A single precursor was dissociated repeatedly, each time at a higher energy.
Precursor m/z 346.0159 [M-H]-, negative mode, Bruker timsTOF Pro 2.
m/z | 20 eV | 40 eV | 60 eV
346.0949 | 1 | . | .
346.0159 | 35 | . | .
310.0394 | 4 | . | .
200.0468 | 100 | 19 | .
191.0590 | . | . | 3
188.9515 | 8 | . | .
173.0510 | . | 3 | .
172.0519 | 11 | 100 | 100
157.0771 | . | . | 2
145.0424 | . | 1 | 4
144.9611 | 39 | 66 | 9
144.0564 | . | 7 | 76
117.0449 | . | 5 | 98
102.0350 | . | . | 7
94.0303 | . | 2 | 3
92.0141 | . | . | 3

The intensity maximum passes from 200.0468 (C10H6N3O2-) at low energy to 172.0519 (C9H6N3O-) at high energy.
FORMULA: C16H11Cl2N3O2
SMILES: Nc1nc(COC(=O)c2c(Cl)cccc2Cl)nc2ccccc12
NAME: (4-aminoquinazolin-2-yl)methyl 2,6-dichlorobenzoate
